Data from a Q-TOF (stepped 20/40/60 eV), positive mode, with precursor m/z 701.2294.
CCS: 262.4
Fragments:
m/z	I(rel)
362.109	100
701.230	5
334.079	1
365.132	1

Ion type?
[2M+Na]+
Anyone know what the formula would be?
C16H16F3N3O2
